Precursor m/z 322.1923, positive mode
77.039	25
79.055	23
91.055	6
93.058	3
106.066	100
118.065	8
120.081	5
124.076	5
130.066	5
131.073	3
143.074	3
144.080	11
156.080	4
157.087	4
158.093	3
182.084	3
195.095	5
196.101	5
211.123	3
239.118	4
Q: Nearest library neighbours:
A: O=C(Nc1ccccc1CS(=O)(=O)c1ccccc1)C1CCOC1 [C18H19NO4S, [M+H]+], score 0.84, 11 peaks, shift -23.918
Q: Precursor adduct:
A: [M+H]+
Q: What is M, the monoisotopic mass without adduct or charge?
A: 321.1841
Q: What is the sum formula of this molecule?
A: C20H23N3O
Q: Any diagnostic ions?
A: 91.055 = benzyl/tropylium; 77.039 = phenyl
Q: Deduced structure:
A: CCc1ccnc(C(=O)N2CC3CCCN3Cc3ccccc32)c1
Q: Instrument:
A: Bruker timsTOF Pro 2
Q: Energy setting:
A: 60 eV
Q: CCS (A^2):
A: 175.0
